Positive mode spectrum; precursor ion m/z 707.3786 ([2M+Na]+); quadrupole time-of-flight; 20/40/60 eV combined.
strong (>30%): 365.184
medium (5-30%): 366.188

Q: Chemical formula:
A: C20H26N2O3
Q: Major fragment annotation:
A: 365.184 C20H26N2NaO3+
